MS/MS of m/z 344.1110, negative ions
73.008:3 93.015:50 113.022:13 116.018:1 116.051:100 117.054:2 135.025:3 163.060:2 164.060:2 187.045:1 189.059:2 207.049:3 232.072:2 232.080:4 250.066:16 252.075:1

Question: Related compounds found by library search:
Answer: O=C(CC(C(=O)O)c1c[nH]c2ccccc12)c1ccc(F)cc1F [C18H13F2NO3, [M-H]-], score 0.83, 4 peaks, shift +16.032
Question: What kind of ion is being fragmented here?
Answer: [M-H]-
Question: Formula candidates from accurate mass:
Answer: C19H17F2NO3 (+1.8 ppm), C14H17F6NO2 (+5.6 ppm), C17H17ClFN5 (+7.6 ppm), C10H19N9OS2 (+8.3 ppm); 68 CHNOPSFCl formulas within 10 ppm
Question: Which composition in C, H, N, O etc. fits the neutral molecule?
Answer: C19H17F2NO3
Question: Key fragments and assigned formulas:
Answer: 113.022 C6H3F2-; 93.015 C6H2F-; 73.008 C6H-
Question: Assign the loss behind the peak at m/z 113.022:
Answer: C13H13NO3
Question: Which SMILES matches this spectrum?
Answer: C1CC(NC(=O)c2cccc(CC(=O)O)c2)(c2c(F)cccc2F)C1
Question: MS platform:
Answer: Bruker timsTOF Pro 2
Question: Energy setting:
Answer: 60 eV
Question: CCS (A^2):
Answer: 188.9
